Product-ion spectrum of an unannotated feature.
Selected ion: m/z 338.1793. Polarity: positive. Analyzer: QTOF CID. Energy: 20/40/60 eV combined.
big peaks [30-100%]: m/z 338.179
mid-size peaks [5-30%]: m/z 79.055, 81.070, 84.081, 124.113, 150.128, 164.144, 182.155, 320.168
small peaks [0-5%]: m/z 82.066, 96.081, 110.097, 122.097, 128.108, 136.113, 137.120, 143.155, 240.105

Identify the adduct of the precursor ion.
[M+H]+
Anyone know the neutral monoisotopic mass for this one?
337.1712
What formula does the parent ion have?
C18H28NO3S+
What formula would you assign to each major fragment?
320.168 C18H26NO2S+, 164.144 C11H18N+, 84.081 C5H10N+
Identify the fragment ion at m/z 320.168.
C18H26NO2S+
Which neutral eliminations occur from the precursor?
H2O (water) to 320.168
Marker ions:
84.081 = tetrahydropyridinium (piperidine type)
Deduce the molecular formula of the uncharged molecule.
C18H27NO3S
From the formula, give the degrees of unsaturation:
6
Which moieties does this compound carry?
alcohol, tertiary amine, benzene ring, piperidine
Top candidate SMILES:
Cc1ccc(S(=O)(=O)C2CCN(C3CCCCC3O)CC2)cc1
